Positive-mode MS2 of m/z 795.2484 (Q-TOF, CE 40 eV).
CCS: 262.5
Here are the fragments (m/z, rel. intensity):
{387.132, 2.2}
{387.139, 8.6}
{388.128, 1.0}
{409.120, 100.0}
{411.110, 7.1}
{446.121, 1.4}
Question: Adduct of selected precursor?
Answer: [2M+Na]+
Question: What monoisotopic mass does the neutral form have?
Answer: 386.1300
Question: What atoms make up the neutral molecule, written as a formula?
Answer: C20H22N2O4S
